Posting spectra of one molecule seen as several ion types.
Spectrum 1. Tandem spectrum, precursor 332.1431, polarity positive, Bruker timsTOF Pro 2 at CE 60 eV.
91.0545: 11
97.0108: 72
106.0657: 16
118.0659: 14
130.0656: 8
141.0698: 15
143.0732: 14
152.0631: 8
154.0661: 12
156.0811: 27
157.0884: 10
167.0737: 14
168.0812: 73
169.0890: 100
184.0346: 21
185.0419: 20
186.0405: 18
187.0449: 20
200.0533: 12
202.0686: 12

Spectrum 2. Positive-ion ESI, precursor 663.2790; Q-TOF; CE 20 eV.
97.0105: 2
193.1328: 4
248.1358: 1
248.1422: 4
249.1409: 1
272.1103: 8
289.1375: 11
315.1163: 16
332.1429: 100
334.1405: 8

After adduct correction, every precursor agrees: 331.1358 from 332.1431 as [M+H]+; 331.1359 from 663.2790 as [2M+H]+.
formula: C17H21N3O2S
fragments: from the [M+H]+ precursor, 156.0811 C11H10N+, 143.0732 C10H9N+, 118.0659 C8H8N+, 106.0657 C7H8N+, 97.0108 C5H5S+
smiles: CCCC(=O)Nc1cccc(CNC(=O)NCc2cccs2)c1
name: N-{3-[({[(thiophen-2-yl)methyl]carbamoyl}amino)methyl]phenyl}butanamide
